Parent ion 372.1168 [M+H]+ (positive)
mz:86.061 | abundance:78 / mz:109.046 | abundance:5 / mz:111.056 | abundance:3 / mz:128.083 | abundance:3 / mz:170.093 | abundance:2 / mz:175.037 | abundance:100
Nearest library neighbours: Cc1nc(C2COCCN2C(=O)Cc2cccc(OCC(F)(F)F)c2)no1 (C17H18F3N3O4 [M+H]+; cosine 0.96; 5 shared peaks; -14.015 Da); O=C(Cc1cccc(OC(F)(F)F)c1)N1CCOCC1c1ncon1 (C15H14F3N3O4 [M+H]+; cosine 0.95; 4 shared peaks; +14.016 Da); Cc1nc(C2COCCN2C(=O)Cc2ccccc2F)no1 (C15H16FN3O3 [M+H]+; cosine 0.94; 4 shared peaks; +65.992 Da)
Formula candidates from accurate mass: C16H16F3N3O4 (+0.6 ppm), C22H17N3OS (+0.8 ppm), C13H16F2N7O2P (+6.5 ppm); 112 CHNOPSFCl formulas within 10 ppm
Provide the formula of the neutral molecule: C16H16F3N3O4
Which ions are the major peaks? 175.037 C8H6F3O+, 111.056 C5H7N2O+, 86.061 C4H8NO+
Assign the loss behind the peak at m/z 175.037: C8H11N3O3
Annotated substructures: amide, benzene ring, morpholine, trifluoromethyl
Proposed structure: Cc1nc(C2COCCN2C(=O)Cc2cccc(OC(F)(F)F)c2)no1
Any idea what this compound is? 1-[3-(5-methyl-1,2,4-oxadiazol-3-yl)morpholin-4-yl]-2-[3-(trifluoromethoxy)phenyl]ethan-1-one
Instrument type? Bruker timsTOF Pro 2
Collision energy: 40 eV
CCS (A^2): 180.5
